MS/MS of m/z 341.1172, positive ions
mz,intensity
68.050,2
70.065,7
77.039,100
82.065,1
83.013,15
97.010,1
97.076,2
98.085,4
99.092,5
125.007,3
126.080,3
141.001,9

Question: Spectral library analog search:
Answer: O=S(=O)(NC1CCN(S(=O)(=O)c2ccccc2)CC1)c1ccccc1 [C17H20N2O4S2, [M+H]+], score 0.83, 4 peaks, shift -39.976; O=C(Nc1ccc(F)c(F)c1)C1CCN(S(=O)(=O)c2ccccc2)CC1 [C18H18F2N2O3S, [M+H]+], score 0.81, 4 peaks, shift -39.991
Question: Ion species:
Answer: [M+H]+
Question: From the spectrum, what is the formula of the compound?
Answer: C15H20N2O5S
Question: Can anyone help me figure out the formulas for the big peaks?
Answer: 141.001 C6H5O2S+, 126.080 C6H10N2O+, 99.092 C5H11N2+, 98.085 C5H10N2+, 83.013 C4H3O2+, 77.039 C6H5+, 70.065 C4H8N+
Question: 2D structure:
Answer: CC(C(=O)O)C(=O)N1CCCN(S(=O)(=O)c2ccccc2)CC1
Question: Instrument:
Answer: Bruker timsTOF Pro 2
Question: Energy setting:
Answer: 60 eV
Question: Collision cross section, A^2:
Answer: 170.7
